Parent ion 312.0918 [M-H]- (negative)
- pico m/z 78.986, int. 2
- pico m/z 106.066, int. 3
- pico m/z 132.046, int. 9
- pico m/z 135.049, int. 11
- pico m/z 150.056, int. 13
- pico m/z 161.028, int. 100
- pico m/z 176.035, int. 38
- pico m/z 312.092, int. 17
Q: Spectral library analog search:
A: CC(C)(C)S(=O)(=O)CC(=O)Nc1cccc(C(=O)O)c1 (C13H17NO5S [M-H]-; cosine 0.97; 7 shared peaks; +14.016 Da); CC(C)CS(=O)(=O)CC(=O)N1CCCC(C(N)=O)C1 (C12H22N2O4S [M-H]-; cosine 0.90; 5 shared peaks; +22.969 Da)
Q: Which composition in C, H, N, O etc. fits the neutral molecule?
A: C14H19NO5S
Q: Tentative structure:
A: Cc1cc(NC(=O)CS(=O)(=O)C(C)(C)C)ccc1C(=O)O
Q: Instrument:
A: Bruker timsTOF Pro 2
Q: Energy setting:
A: 20 eV
Q: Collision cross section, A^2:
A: 173.8
